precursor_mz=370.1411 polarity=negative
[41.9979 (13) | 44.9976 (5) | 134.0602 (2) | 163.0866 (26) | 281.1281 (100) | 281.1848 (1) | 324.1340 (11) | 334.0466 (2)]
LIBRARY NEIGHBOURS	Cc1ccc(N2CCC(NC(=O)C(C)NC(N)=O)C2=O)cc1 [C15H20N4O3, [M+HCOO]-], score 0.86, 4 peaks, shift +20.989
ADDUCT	[M+HCOO]-
FORMULA	C18H19N3O3
FRAGMENTS	324.1340 C18H18N3O3-; 41.9979 CNO-
NEUTRAL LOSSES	CH2O2 (formic acid from the adduct) to 324.1340
RDBE	11
SMILES	c1ccc(NC(=O)NC2COc3ccccc32)cc1C(=O)N(C)C
INSTRUMENT	Orbitrap ID-X
COLLISION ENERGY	NCE 20
